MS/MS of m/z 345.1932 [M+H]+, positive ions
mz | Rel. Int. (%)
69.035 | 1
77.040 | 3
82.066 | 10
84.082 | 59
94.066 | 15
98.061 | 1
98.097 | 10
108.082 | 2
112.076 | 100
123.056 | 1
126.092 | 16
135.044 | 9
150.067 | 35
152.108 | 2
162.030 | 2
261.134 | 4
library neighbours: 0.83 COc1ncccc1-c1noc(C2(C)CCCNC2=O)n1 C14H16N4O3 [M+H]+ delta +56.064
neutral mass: 344.1848
candidate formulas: C18H24N4O3 (+3.1 ppm), C13H24F4N4O2 (+6.9 ppm), C17H28O7 (+7.0 ppm); 41 CHNOPSFCl formulas within 10 ppm
formula: C18H24N4O3
smiles: COc1ncccc1-c1noc(C2CCN(C(=O)C(C)(C)C)CC2)n1
instrument: Bruker timsTOF Pro 2
collision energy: 40 eV
ccs: 179.9
